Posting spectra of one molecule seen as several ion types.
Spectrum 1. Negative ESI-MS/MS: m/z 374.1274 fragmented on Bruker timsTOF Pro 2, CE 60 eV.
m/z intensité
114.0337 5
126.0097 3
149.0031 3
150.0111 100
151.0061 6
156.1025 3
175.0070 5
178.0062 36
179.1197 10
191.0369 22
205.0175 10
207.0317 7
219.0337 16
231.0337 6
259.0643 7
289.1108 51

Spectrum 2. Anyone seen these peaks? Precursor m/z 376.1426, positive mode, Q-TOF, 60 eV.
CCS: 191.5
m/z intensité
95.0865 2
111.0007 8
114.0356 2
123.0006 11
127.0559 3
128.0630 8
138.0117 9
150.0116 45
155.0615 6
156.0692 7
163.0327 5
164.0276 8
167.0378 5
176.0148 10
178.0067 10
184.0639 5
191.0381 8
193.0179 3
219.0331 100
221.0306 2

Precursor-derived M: 375.1347 from 374.1274 as [M-H]-; 375.1353 from 376.1426 as [M+H]+.
Anyone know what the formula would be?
C19H22ClN3O3
Main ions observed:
from the [M+H]+ precursor, 219.0331 C11H8ClN2O+, 191.0381 C10H8ClN2+, 111.0007 C6H4Cl+
Best-matching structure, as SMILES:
C1CCN(C(=O)c2cn(-c3ccc(Cl)cc3)nc2C)CC1CCC(=O)O
Name:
3-{1-[1-(4-chlorophenyl)-3-methyl-1H-pyrazole-4-carbonyl]piperidin-3-yl}propanoic acid
